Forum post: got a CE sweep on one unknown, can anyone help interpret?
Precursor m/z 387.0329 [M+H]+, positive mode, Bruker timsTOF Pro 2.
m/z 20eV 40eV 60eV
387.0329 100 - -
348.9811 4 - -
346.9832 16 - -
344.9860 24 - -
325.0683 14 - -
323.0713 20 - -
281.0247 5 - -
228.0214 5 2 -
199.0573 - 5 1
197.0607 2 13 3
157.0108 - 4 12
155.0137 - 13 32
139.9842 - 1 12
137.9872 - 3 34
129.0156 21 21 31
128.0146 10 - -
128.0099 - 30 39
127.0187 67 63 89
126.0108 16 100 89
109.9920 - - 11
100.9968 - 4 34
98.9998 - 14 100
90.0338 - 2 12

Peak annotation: 344.9860 C13H11Cl2N2O3S+; 126.0108 C6H5ClN+; 90.0338 C6H4N+. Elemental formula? C16H16Cl2N2O3S. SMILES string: CC(C)NC(=O)c1ccc(Cl)c(S(=O)(=O)Nc2ccc(Cl)cc2)c1.
